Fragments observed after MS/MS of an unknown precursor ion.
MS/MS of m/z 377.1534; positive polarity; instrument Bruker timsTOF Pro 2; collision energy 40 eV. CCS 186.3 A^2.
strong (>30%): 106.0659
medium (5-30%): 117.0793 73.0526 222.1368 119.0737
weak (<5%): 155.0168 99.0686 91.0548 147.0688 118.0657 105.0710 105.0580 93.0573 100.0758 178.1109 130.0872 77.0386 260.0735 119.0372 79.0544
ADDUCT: [M+H]+
FORMULA: C19H24N2O4S
SMILES: Cc1ccc(S(=O)(=O)N(CCC(=O)NCCCO)c2ccccc2)cc1
